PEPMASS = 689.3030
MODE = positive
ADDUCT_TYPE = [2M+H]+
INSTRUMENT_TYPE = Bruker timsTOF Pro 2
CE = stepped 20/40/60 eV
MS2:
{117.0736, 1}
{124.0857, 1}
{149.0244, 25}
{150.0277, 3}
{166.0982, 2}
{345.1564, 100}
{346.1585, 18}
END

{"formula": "C17H20N4O4", "smiles": "Cc1n[nH]c(C2CCOC2CN(C)C(=O)c2ccc3c(c2)OCO3)n1"}
